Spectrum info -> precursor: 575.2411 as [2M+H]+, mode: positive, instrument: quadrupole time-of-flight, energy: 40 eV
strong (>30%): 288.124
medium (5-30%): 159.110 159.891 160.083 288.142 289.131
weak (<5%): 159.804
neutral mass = 287.1158
formula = C16H17NO4
